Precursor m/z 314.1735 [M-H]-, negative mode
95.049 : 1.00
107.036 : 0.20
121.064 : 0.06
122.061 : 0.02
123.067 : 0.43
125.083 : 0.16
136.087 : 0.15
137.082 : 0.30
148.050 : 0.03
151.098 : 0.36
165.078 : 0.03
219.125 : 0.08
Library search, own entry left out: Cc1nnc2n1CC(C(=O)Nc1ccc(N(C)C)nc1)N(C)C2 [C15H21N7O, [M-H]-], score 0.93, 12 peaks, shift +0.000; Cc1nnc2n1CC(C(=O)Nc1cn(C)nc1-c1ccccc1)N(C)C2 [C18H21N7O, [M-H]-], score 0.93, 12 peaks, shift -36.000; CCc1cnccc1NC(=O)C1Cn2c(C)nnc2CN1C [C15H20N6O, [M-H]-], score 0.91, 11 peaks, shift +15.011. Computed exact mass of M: 315.1808. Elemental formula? C15H21N7O. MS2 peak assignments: 219.125 C11H15N4O-, 151.098 C7H11N4-, 148.050 C7H6N3O-, 137.082 C6H9N4-, 136.087 C7H10N3-, 125.083 C5H9N4-, 123.067 C5H7N4-, 107.036 C4H3N4-. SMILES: Cc1nnc2n1CC(C(=O)Nc1cccnc1N(C)C)N(C)C2. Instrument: Bruker timsTOF Pro 2. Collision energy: 40 eV. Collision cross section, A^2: 177.8.
